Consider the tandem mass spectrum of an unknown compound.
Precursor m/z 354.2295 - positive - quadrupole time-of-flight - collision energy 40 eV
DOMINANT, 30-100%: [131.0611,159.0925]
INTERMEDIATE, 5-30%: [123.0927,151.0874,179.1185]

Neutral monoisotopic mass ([M+H]+): 354.2295 - 1.0073 = 353.2222 Da
My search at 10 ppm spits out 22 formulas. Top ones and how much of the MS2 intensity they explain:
C17H28FN5O2 -1.4 ppm, 100%
C20H27N5O +1.9 ppm, 100%
C18H32N3O2P -2.8 ppm, 100%
Result: C20H27N5O (+1.9 ppm, RDBE 10). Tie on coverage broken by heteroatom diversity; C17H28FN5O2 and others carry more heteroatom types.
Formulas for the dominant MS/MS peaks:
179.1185 C10H15N2O+, loss of C10H13N3
159.0925 C10H11N2+, loss of C10H17N3O
151.0874 C8H11N2O+, loss of C12H17N3
131.0611 C8H7N2+, loss of C12H21N3O
123.0927 C7H11N2+, loss of C13H17N3O
For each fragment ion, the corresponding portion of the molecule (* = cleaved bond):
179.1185 *C1CCOC1c1c(C)nn(C)c1C
159.0925 *Cc1nn(CC)c2ccccc12
151.0874 *COC(*)c1c(C)nn(C)c1C
123.0927 *C(*)c1c(C)nn(C)c1C
Verdict: CCn1nc(CNC2CCOC2c2c(C)nn(C)c2C)c2ccccc21 (formula C20H27N5O).
